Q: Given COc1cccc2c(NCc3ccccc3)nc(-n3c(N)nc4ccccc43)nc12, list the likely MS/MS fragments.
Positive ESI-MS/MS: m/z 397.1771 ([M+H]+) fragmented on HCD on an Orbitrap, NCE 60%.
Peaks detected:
Major (above 30% of base peak): 91.0539 [C7H7+],133.0631 [C7H7N3+]
Moderate (5-30%): 134.0710 [C7H8N3+],305.1150 [C16H13N6O+]
Minor (below 5%): 65.0383,145.0393,159.0663,276.1128,277.1202 [C15H13N6+],287.1046 [C16H11N6+],291.0994 [C15H11N6O+],341.1401,381.1464 [C22H17N6O+]
